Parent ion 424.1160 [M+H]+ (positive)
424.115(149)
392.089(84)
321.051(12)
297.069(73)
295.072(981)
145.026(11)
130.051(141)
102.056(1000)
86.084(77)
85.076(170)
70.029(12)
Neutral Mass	423.1076
Candidate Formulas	C10H24F2N7O3PS2 (-0.1 ppm), C20H18N5O4P (-2.2 ppm), C16H20F3N3O5S (+2.7 ppm), C16H23ClF5NO2S (+6.9 ppm); 211 CHNOPSFCl formulas within 10 ppm
Formula	C16H20F3N3O5S
Neutral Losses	CH4O (methanol) to 392.089
Groups	amide; methoxy; sulfonamide; carbamate; benzene ring; piperazine; trifluoromethyl
Smiles	COC(=O)NC(C)C(=O)N1CCN(S(=O)(=O)c2cccc(C(F)(F)F)c2)CC1
Instrument	Bruker timsTOF Pro 2
Collision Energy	20/40/60 eV combined
Ccs	191.6
